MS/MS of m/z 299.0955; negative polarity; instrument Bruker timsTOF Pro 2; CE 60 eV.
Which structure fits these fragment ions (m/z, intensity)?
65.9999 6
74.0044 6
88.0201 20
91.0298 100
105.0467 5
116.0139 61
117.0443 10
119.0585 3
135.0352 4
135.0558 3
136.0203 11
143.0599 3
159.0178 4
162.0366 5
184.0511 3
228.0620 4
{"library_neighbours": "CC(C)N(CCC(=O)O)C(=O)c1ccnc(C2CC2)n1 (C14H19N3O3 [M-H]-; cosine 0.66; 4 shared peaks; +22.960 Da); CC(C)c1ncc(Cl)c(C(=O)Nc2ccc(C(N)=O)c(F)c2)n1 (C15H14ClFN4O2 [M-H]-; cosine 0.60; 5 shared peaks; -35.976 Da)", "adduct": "[M-H]-", "neutral_mass": "300.1023", "formula": "C15H13FN4O2", "groups": "amide, benzene ring, pyrimidine, aryl fluoride", "smiles": "NC(=O)c1ccc(NC(=O)c2ccnc(C3CC3)n2)cc1F"}
